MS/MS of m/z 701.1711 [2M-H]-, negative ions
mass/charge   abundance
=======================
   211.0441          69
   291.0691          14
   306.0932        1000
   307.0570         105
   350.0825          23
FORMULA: C15H17N3O5S
INSTRUMENT: Bruker timsTOF Pro 2
COLLISION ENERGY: 60 eV
CCS: 243.8
